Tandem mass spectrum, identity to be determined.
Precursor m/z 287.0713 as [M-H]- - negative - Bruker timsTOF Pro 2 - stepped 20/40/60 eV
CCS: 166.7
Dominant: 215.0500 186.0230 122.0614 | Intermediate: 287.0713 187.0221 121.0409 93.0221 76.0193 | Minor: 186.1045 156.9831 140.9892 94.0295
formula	C11H16N2O5S
smiles	CCOc1ccc(S(=O)(=O)N(C)C(C)C(=O)O)cn1
